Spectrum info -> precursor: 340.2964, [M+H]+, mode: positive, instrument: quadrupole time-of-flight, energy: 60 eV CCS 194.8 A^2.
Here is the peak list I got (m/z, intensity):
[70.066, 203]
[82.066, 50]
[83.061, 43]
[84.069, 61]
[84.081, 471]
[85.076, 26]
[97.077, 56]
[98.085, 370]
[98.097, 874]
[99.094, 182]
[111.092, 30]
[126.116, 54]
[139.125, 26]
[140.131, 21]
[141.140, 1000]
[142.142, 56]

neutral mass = 339.2886
precursor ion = C19H38N3O2+
fragments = 141.140 C8H17N2+; 98.097 C6H12N+; 84.081 C5H10N+
formula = C19H37N3O2
rdbe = 3
groups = amide; methoxy; tertiary amine; piperazine
smiles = CCC1(CC)C(NC(=O)CCN2CCN(C(C)C)CC2)CC1OC
